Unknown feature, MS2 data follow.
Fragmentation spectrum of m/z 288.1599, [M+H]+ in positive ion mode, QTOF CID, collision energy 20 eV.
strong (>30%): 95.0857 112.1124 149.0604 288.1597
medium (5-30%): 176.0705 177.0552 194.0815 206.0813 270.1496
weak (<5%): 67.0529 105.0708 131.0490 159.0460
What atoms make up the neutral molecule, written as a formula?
C17H21NO3
Structure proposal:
O=C(CCc1ccc(C(=O)O)cc1)NCC1CC=CCC1
